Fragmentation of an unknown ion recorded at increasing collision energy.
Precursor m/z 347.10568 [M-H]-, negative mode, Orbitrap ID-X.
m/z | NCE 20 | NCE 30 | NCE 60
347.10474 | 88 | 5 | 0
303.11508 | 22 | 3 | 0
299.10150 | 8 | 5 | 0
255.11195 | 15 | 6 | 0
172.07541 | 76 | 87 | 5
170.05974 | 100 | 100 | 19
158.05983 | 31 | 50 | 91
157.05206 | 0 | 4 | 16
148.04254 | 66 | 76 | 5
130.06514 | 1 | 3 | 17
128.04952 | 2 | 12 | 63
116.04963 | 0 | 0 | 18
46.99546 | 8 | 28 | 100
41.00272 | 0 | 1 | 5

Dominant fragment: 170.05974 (C11H8NO-) at low energy, 46.99546 (CH3S-) at high energy.
Major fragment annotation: 303.11508 C16H19N2O2S-, 255.11195 C15H15N2O2-, 172.07541 C11H10NO-, 170.05974 C11H8NO-, 158.05983 C10H8NO-, 148.04254 C5H10NO2S-, 130.06514 C9H8N-, 128.04952 C9H6N-. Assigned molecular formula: C17H20N2O4S. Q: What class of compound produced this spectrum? Organic acids and derivatives > Carboxylic acids and derivatives > Amino acids, peptides, and analogues. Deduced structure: CSCCC(NC(=O)Cn1cc(C(C)=O)c2ccccc21)C(=O)O. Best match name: EiM08-11071.
